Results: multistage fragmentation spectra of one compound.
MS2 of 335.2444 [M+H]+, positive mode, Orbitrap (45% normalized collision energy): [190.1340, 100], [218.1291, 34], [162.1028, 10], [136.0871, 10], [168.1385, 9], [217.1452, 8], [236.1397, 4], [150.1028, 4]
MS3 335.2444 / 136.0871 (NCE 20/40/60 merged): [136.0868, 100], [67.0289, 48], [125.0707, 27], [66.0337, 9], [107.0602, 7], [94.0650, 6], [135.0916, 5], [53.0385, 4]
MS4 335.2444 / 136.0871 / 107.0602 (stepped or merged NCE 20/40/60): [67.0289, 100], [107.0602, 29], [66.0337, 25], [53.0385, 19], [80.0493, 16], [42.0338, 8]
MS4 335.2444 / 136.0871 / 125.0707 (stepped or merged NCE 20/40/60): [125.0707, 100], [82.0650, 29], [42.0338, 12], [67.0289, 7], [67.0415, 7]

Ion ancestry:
C18H31N4O2+, minus C11H21NO2 gives C7H10N3+, minus CH3N gives C6H7N2+
- Which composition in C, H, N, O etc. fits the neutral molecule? C18H30N4O2
- Structure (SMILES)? CCC(C)C(CO)NC(=O)C1CCCN(c2nc(C)cc(C)n2)C1
